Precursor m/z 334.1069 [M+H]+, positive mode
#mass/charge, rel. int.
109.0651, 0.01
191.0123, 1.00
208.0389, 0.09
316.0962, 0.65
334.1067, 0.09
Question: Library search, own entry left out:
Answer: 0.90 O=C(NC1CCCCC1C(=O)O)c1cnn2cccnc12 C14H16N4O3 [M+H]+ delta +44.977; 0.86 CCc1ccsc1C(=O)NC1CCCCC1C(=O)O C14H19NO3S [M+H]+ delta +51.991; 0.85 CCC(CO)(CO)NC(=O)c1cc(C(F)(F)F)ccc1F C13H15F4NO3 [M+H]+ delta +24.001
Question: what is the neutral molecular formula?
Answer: C15H15F4NO3
Question: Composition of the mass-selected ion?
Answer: C15H16F4NO3+
Question: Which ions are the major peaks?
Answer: 316.0962 C15H14F4NO2+
Question: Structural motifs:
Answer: carboxylic acid; amide; benzene ring; trifluoromethyl; aryl fluoride
Question: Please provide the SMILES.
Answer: O=C(NC1CCC(C(=O)O)CC1)c1cc(C(F)(F)F)ccc1F
Question: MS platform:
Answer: Bruker timsTOF Pro 2
Question: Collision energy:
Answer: 20 eV
Question: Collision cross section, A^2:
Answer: 170.1
